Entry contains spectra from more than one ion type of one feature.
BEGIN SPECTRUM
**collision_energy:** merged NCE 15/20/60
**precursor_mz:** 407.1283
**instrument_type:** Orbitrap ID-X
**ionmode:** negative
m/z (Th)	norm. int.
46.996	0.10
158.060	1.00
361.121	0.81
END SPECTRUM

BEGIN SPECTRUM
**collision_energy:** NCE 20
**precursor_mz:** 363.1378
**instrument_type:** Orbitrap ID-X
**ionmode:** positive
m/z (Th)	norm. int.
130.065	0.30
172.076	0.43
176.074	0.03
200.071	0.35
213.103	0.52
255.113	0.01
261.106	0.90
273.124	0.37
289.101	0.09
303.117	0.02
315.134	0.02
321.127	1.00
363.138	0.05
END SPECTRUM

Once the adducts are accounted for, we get 362.1301 from 407.1283 as [M+HCOO]-; 362.1305 from 363.1378 as [M+H]+.
Q: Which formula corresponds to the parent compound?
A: C18H22N2O4S
Q: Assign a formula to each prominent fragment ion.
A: from the [M+H]+ precursor, 321.127 C16H21N2O3S+, 273.124 C15H17N2O3+, 261.106 C14H17N2OS+, 213.103 C13H13N2O+, 172.076 C11H10NO+
Q: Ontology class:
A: Amino acids, peptides, and analogues
Q: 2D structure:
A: COC(=O)C(CCSC)NC(=O)Cn1cc(C(C)=O)c2ccccc21
